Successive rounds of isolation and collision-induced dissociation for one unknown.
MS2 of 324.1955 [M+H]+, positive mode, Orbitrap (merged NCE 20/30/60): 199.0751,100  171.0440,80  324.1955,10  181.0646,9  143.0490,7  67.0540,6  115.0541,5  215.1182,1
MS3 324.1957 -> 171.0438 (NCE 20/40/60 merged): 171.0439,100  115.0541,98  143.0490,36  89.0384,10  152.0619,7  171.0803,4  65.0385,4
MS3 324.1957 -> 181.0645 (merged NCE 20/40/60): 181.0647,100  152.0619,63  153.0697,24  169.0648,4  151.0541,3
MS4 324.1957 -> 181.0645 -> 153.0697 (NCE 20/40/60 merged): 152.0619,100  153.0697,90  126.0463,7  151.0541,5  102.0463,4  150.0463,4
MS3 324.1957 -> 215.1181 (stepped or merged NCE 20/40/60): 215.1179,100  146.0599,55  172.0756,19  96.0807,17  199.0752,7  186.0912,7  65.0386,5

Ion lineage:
C21H26NO2+ -(C10H19N)-> C11H7O2+
C21H26NO2+ -(C8H17NO)-> C13H9O+ -(CO)-> C12H9+
{"formula": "C21H25NO2", "smiles": "CCOc1ccc2ccccc2c1C(=O)NCCC1=CCCCC1", "name": "N-[2-(1-cyclohexen-1-yl)ethyl]-2-ethoxy-1-naphthamide"}
